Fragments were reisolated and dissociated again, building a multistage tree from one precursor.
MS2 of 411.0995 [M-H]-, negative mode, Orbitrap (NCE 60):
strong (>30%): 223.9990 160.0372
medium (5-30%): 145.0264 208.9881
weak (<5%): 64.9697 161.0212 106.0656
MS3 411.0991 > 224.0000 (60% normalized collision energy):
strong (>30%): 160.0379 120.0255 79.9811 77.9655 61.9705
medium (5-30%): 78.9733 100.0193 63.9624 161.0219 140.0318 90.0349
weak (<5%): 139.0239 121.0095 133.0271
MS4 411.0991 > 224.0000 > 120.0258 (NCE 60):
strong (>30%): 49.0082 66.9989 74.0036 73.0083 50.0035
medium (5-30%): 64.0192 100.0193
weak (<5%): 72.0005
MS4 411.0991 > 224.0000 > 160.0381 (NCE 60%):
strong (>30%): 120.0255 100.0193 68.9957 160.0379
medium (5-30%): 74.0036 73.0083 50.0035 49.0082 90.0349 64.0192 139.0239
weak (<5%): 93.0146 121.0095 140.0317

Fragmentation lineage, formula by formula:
C19H18F3N2O3S- -(C12H13NO)-> C7H5F3NO2S-
Q: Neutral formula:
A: C19H19F3N2O3S
Q: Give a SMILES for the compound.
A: Cc1ccc(N2CC(CNS(=O)(=O)c3cccc(C(F)(F)F)c3)CC2=O)cc1
